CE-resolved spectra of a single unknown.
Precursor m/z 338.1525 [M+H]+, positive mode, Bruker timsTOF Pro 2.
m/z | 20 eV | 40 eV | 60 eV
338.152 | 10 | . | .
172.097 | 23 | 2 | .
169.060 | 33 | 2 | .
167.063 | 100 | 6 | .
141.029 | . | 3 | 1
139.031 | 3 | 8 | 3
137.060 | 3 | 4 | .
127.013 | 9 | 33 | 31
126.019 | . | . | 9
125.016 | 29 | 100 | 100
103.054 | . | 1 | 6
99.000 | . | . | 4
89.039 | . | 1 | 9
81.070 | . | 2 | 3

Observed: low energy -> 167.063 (C10H12Cl+) base peak; high energy -> 125.016 (C7H6Cl+) base peak.
formula	C18H24ClNO3
smiles	CC(C)C(NC(=O)C1CCC(C(=O)O)CC1)c1ccc(Cl)cc1
